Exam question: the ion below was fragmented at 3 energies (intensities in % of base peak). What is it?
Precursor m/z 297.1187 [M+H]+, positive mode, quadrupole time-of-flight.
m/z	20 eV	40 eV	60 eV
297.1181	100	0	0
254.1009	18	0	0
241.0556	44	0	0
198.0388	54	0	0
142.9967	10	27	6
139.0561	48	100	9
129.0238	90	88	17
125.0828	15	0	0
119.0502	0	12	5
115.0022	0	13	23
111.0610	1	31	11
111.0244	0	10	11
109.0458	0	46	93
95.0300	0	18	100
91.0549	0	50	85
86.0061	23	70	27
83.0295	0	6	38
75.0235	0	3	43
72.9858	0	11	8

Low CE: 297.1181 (C13H18FN4OS+) most intense. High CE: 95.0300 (C6H4F+) most intense.
Chemical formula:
C13H17FN4OS
Any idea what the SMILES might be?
CC(C)Cn1nnnc1SCCOc1ccccc1F
Known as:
5-{[2-(2-fluorophenoxy)ethyl]sulfanyl}-1-(2-methylpropyl)-1H-1,2,3,4-tetrazole
